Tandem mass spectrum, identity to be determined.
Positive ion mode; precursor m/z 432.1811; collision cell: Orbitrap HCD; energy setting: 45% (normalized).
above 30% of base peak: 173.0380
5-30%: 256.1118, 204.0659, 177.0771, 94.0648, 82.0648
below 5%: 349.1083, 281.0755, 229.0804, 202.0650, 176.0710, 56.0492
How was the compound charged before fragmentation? [M+H]+. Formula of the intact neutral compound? C19H25N7O3S. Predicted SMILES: C1(COc2ccc3nnc(C4CC4)n3n2)CCN(S(=O)(=O)c2c(C)nn(C)c2C)C1.
